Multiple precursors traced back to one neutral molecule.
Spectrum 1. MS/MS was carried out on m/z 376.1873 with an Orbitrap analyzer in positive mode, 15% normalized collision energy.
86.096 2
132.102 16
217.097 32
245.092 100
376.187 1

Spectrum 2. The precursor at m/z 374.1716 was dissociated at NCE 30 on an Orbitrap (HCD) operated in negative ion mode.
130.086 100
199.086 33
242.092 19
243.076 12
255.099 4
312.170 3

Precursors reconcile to 375.1800 from 376.1873 as [M+H]+, 375.1789 from 374.1716 as [M-H]-.
- Molecular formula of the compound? C19H25N3O5
- Candidate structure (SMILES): C(C(=O)NC(C(=O)O)C(C)CC)(C(C)C)n1c(=O)[nH]c2ccccc2c1=O
- Annotated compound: EiM07-17671
